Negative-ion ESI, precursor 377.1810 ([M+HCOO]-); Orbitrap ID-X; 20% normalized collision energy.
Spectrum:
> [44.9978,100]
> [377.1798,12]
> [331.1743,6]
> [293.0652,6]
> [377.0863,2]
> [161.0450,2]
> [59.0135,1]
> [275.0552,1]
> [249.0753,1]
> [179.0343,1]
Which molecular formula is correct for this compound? C16H28O7. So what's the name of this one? (1R,4S,6R)-1,3,3-Trimethyl-2-oxabicyclo[2.2.2]oct-6-yl beta-D-glucopyranoside. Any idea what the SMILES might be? CC1(C)OC2(C)CCC1CC2OC1OC(CO)C(O)C(O)C1O. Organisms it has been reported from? Atractylodes lancea, Atractylodes japonica, among others.
